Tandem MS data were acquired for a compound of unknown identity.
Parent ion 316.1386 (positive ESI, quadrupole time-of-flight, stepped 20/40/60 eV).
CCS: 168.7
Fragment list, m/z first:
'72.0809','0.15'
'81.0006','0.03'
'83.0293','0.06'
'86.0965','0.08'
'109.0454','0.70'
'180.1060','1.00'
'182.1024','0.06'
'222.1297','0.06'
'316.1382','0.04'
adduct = [M+H]+
fragments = 180.1060 C7H18NO2S+, 109.0454 C7H6F+, 72.0809 C4H10N+
diagnostic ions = 109.0454 = fluorobenzyl
formula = C15H22FNO3S
name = N-[1-(ethanesulfonyl)propan-2-yl]-N-ethyl-2-(3-fluorophenyl)acetamide
smiles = CCN(C(=O)Cc1cccc(F)c1)C(C)CS(=O)(=O)CC
